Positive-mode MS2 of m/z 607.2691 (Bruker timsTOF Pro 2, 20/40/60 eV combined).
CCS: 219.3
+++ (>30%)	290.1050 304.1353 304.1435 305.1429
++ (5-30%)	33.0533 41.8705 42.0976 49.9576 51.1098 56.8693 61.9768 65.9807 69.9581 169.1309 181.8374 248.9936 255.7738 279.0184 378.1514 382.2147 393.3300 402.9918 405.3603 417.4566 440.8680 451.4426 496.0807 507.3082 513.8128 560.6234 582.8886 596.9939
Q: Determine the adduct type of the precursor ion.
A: [2M+H]+
Q: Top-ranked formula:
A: C12H16F3N5O
Q: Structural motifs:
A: amide; tertiary amine; trifluoromethyl
Q: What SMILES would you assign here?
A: c1(C2CC2)nnc2n1CCN(CC(=O)NCC(F)(F)F)C2
Q: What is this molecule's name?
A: 2-{3-cyclopropyl-5H,6H,7H,8H-[1,2,4]triazolo[4,3-a]pyrazin-7-yl}-N-(2,2,2-trifluoroethyl)acetamide
